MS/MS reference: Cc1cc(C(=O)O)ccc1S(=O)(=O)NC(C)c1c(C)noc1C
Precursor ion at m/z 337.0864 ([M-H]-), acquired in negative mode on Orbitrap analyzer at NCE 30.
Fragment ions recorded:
strong (>30%): 170.0275 214.0173
medium (5-30%): 106.0657 150.0555
